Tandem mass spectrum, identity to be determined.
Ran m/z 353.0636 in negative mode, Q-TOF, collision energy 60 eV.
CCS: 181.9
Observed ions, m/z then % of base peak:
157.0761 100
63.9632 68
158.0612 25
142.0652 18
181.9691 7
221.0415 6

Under [M-H]-, neutral M equals 353.0636 + 1.0073 = 354.0709 Da.
Searched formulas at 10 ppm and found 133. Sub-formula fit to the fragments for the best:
C9H17F3N2O7S +0.1 ppm, 100%
C15H18N2O4S2 +0.2 ppm, 100%
C14H16FN4O2PS -1.9 ppm, 100%
Rather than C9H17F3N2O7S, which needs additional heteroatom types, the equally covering C15H18N2O4S2 is selected (+0.2 ppm, RDBE 8).
Proposed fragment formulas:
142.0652 C10H8N-, loss of C5H9NO4S2
63.9632 O2S-, loss of C15H17N2O2S
Product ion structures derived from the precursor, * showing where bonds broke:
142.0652 *c1cccc2cc(C)cnc12
Note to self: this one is Cc1cnc2c(S(=O)(=O)NCC3CCS(=O)(=O)C3)cccc2c1, C15H18N2O4S2.
